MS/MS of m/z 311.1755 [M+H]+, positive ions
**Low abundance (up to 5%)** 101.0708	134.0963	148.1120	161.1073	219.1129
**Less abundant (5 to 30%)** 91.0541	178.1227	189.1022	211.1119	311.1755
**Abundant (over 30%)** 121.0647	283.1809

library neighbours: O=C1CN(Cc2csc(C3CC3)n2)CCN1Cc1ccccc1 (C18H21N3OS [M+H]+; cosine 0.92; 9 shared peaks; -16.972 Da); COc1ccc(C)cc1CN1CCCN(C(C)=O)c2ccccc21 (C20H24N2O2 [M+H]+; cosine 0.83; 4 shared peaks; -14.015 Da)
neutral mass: 310.1681
formula: C19H22N2O2
fragments: 283.1809 C18H23N2O+; 189.1022 C11H13N2O+; 178.1227 C11H16NO+; 121.0647 C8H9O+; 91.0541 C7H7+
neutral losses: CO (carbon monoxide) to 283.1809
rdbe: 10
groups: lactam, methoxy, tertiary amine, benzene ring, piperazine
smiles: COc1cccc(CN2CCN(Cc3ccccc3)C(=O)C2)c1
instrument: Orbitrap ID-X
collision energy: NCE 20
